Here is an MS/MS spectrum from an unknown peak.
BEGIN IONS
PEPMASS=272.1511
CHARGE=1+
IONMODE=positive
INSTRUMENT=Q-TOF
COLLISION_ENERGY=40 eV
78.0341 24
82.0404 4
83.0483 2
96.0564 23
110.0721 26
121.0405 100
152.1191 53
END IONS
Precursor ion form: [M+H]+
Which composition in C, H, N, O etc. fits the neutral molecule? C14H17N5O
What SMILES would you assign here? O=C(Nc1ccccn1)c1nnc2n1CCCCCC2
